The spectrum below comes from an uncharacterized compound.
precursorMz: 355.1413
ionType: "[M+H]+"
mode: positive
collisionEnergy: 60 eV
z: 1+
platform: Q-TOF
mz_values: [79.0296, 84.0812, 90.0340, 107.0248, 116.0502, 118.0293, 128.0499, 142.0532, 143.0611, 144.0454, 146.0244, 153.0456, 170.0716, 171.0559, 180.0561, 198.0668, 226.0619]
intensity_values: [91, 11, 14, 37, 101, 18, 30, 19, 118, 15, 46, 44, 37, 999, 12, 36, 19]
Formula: C18H18N4O4
Smiles: O=C(Nc1cccc(C(=O)N2CCCCC2C(=O)O)c1)c1cnccn1
